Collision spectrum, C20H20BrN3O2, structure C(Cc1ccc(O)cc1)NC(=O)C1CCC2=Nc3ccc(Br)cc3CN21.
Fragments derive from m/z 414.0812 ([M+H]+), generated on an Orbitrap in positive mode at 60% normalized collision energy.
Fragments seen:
strong (>30%): 249.003
medium (5-30%): 121.065 169.076 170.084 183.976 221.979 250.011
weak (<5%): 143.073 207.976 267.014 294.025 414.083
